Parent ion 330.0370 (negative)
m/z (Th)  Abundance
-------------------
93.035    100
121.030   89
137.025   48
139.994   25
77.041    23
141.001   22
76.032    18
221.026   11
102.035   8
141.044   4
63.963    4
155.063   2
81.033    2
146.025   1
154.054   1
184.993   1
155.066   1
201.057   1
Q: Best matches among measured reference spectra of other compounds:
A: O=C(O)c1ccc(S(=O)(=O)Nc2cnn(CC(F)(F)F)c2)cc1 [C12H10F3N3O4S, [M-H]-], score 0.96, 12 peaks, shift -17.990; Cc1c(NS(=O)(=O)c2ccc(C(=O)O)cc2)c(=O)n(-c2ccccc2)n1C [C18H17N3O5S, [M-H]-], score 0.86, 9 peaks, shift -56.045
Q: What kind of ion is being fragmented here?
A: [M-H]-
Q: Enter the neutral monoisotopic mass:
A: 331.0438
Q: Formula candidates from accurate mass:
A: C12H11F2N3O4S (+1.3 ppm), C11H9N9S2 (+6.2 ppm), C18H6F5N (+6.8 ppm), C9H11FN7O2PS (+7.9 ppm); 93 CHNOPSFCl formulas within 10 ppm
Q: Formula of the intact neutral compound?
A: C12H11F2N3O4S
Q: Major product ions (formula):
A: 141.001 C6H5O2S-, 121.030 C7H5O2-, 63.963 O2S-
Q: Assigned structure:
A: O=C(O)c1ccc(S(=O)(=O)Nc2cnn(CC(F)F)c2)cc1
Q: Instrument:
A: Bruker timsTOF Pro 2
Q: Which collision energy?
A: 60 eV
Q: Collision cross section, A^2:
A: 169.9
